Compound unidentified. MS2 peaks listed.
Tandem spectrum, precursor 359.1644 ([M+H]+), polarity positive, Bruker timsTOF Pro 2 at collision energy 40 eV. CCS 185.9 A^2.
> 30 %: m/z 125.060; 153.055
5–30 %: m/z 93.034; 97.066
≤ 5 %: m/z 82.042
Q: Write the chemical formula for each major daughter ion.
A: 153.055 C8H9O3+; 125.060 C7H9O2+; 93.034 C6H5O+
Q: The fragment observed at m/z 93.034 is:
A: C6H5O+
Q: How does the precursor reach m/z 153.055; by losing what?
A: C8H18N2O2S
Q: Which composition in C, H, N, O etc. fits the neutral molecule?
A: C16H26N2O5S
Q: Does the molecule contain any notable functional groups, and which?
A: ester, methoxy, tertiary amine, sulfonamide, piperidine, furan
Q: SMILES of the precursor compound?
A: CCCS(=O)(=O)NC1CCN(Cc2cc(C)c(C(=O)OC)o2)CC1
